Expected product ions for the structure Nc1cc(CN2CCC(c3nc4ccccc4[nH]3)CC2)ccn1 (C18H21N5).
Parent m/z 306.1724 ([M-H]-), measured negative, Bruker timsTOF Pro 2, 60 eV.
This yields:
198.102(0.04) = C12H12N3-
196.087(0.05)
183.090(0.03) = C12H11N2-
170.072(0.08) = C10H8N3-
169.078(0.04) = C11H9N2-
157.076(0.14) = C10H9N2-
143.061(1.00) = C9H7N2-
131.062(0.06) = C8H7N2-
130.054(0.11) = C8H6N2-
117.045(0.09) = C7H5N2-
93.046(0.04) = C5H5N2-
92.051(0.02) = C6H6N-
Collision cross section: 179.9
